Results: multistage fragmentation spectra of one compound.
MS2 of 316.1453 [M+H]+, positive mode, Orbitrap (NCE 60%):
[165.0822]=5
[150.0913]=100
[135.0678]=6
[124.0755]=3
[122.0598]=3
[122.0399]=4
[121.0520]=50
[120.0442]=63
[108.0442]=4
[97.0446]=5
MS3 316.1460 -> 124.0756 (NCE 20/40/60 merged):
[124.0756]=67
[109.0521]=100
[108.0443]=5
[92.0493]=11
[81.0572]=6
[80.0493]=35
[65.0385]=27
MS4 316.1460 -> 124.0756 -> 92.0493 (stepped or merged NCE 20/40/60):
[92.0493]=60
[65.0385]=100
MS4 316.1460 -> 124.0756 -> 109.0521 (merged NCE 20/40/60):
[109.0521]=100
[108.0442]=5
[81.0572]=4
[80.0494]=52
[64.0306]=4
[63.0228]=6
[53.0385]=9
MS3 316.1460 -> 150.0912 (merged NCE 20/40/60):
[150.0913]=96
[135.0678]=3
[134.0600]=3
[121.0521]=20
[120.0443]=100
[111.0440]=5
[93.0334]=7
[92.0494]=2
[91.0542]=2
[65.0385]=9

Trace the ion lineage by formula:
C17H19FN3O2+ -(C10H9FN2O)-> C7H10NO+ -(CH4O)-> C6H6N+
C17H19FN3O2+ -(C10H9FN2O)-> C7H10NO+ -(CH3)-> C6H7NO+
C17H19FN3O2+ -(C8H7FN2O)-> C9H12NO+
FORMULA: C17H18FN3O2
SMILES: c1cc(F)ccc1C=NNC(=O)C(C)Nc1ccccc1OC
